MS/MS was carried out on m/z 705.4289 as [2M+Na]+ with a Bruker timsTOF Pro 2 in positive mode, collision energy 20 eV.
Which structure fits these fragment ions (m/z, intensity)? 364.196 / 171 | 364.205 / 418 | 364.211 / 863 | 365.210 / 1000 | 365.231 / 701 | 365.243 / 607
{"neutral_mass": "341.2216", "formula": "C19H27N5O", "fragments": "364.211 C19H27N5NaO+", "rdbe": "9"}
